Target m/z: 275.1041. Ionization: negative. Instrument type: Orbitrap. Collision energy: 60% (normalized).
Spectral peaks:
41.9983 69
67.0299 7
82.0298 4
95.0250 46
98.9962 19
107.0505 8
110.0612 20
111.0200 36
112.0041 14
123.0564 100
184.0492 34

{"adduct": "[M-H]-", "formula": "C14H16N2O4", "fragments": "184.0492 C7H8N2O4-; 123.0564 C6H7N2O-; 112.0041 C4H2NO3-; 111.0200 C4H3N2O2-; 110.0612 C6H8NO-; 98.9962 C3HNO3-; 95.0250 C4H3N2O-; 41.9983 CNO-", "diagnostic_ions": "41.9983 = cyanate", "groups": "carboxylic acid; urea; benzene ring; piperidine", "smiles": "O=C(O)C1CCC2CN1C(=O)N2OCc1ccccc1"}
